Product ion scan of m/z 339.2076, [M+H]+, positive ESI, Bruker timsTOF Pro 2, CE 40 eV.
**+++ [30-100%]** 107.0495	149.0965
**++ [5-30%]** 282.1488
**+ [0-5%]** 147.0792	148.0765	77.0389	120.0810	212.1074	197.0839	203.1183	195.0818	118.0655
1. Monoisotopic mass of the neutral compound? 338.1994
2. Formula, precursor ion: C21H27N2O2+
3. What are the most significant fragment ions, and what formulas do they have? 282.1488 C18H20NO2+, 149.0965 C10H13O+, 147.0792 C10H11O+, 107.0495 C7H7O+
4. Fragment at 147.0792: C10H11O+
5. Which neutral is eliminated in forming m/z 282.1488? C3H7N
6. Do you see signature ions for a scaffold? 107.0495 = hydroxybenzyl; 77.0389 = phenyl
7. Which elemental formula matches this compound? C21H26N2O2
8. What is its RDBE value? 10
9. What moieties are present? amide; aniline nitrogen; benzene ring
10. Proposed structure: CCCOc1ccc(CNc2cc(C(=O)NC3CC3)ccc2C)cc1
